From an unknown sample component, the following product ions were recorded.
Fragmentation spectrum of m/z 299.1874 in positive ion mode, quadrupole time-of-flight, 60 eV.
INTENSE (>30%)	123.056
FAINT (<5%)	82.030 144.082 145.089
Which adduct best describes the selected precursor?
[M+H]+
Which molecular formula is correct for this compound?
C17H22N4O
Identify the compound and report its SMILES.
Cc1nn(C)cc1C(=O)N1Cc2ccccc2N(C)CC1C
